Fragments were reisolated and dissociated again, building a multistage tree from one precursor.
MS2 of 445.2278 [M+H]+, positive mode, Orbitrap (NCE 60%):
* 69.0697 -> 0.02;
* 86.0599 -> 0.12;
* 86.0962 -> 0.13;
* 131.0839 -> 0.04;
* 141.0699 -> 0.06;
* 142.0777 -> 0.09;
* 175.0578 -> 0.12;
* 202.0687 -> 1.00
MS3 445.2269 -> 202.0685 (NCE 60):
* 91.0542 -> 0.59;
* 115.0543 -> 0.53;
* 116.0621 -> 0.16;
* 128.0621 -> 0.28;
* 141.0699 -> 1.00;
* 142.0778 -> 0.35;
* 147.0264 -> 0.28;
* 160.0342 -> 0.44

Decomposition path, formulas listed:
C23H33N4O3S+ -(C11H21N3O3)-> C12H12NS+
- Give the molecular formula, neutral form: C23H32N4O3S
- Any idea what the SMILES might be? Cc1ncsc1-c1ccc(C(C)NC(=O)C2CC(O)CN2C(=O)C(N)C(C)(C)C)cc1
- Which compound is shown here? E3 ligase Ligand 1A
